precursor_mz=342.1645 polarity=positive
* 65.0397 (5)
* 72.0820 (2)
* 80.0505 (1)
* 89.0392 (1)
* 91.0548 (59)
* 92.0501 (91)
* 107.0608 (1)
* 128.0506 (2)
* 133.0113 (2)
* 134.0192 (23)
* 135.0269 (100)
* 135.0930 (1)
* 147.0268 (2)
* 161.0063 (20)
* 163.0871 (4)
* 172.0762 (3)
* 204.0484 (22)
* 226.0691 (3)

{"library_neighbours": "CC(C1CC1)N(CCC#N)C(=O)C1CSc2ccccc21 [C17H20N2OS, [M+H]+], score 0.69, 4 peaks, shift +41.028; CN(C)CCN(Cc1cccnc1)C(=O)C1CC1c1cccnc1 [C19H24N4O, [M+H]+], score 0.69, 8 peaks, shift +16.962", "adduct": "[M+H]+", "formula": "C19H23N3OS", "fragments": "135.0269 C8H7S+, 92.0501 C6H6N+, 91.0548 C7H7+", "smiles": "CN(C)CCN(Cc1ccncc1)C(=O)C1CSc2ccccc21", "instrument": "Bruker timsTOF Pro 2", "collision_energy": "60 eV", "ccs": "182.4"}
